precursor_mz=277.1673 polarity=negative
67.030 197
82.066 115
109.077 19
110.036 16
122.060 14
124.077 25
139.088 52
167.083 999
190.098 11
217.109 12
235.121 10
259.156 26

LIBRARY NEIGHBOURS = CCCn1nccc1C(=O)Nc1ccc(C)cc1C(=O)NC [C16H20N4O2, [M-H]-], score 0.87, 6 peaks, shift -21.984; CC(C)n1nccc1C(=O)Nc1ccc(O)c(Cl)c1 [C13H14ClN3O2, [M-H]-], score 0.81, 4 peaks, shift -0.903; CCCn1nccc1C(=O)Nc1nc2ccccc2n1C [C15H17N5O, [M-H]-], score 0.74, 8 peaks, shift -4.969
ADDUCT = [M-H]-
FORMULA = C14H22N4O2
FRAGMENTS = 167.083 C8H11N2O2-; 139.088 C7H11N2O-; 82.066 C5H8N-; 67.030 C3H3N2-
SMILES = CC(C)n1nccc1C(=O)NC1CCCCC1C(N)=O
INSTRUMENT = Bruker timsTOF Pro 2
COLLISION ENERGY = 40 eV
CCS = 169.0
